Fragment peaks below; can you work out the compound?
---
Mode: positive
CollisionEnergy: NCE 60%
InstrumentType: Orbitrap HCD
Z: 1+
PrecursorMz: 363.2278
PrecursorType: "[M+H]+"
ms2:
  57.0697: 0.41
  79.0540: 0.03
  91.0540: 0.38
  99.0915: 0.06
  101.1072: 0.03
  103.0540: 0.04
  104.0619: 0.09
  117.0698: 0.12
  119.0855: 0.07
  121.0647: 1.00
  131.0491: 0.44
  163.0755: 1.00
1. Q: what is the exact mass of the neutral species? 362.2206
2. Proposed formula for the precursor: C20H31N2O4+
3. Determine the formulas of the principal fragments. 163.0755 C10H11O2+, 131.0491 C9H7O+, 121.0647 C8H9O+, 91.0540 C7H7+, 57.0697 C4H9+
4. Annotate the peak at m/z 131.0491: C9H7O+
5. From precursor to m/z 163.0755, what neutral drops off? C10H20N2O2
6. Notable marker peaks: 91.0540 = benzyl/tropylium; 57.0697 = butyl cation
7. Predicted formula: C20H30N2O4
8. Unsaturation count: 7
9. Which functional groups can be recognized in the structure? ester, methoxy, tertiary amine, carbamate, benzene ring, piperazine
10. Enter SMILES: COC(=O)Cc1ccc(CN2CCN(C(=O)OC(C)(C)C)C(C)C2)cc1
